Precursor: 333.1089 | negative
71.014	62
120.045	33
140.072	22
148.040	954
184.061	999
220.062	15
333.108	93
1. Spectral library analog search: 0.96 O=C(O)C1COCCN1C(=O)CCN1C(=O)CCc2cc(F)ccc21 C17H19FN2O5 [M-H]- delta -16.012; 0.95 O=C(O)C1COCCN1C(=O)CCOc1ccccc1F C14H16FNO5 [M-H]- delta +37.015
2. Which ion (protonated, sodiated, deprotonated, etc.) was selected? [M-H]-
3. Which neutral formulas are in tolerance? C13H22ClF3O4 (+0.9 ppm), C16H18N2O6 (-0.9 ppm), C10H16F2N8OS (+7.8 ppm); 77 CHNOPSFCl formulas within 10 ppm
4. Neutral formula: C16H18N2O6
5. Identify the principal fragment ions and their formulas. 184.061 C8H10NO4-; 148.040 C8H6NO2-; 120.045 C7H6NO-; 71.014 C3H3O2-
6. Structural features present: carboxylic acid; amide; lactam; benzene ring; morpholine
7. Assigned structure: C(=O)(CCN1C(=O)COc2ccccc21)N1CCOCC1C(=O)O
8. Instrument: Bruker timsTOF Pro 2
9. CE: 20 eV
10. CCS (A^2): 175.0
